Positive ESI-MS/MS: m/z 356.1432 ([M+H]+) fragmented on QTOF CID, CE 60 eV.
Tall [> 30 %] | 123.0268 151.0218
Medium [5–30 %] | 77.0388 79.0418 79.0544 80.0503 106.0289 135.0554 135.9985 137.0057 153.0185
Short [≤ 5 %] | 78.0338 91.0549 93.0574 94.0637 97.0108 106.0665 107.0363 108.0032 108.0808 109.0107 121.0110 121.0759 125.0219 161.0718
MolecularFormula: C19H21N3O2S
Any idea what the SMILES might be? CSc1ccc(C(=O)N2CCCN(C(=O)c3ccncc3)CC2)cc1
Best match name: 1-[4-(methylsulfanyl)benzoyl]-4-(pyridine-4-carbonyl)-1,4-diazepane
